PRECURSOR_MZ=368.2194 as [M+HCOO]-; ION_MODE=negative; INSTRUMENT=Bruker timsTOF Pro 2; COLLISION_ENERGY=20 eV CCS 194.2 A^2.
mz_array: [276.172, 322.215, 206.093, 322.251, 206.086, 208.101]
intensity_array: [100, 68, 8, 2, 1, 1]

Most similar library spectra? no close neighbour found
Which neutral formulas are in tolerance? C17H29N3O3 (+0.9 ppm), C12H30ClN7O (+3.6 ppm), C13H25N9O (+9.3 ppm); 15 CHNOPSFCl formulas within 10 ppm
Neutral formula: C17H29N3O3
Proposed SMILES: CCOC1CC(O)(CNC(=O)Cc2c(C)nn(C)c2C)C1(C)C
